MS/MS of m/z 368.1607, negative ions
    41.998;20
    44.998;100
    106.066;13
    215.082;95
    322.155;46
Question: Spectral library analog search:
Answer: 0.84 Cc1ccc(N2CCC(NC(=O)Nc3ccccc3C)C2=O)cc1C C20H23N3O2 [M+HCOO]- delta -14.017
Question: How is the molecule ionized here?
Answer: [M+HCOO]-
Question: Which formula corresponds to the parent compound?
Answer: C19H21N3O2
Question: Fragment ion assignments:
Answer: 322.155 C19H20N3O2-, 215.082 C12H11N2O2-, 41.998 CNO-
Question: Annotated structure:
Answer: Cn1ccc2cc(C(O)CNC(=O)Nc3ccccc3C)ccc21
Question: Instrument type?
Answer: Orbitrap ID-X
Question: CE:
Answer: NCE 15/20/60 merged
